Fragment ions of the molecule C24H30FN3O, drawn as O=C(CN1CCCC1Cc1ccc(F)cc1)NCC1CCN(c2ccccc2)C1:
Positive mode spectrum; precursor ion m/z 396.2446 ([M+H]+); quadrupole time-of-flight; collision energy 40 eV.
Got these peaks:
109.045,6
158.097,2
160.113,2
177.140,3
192.119,100
220.114,5
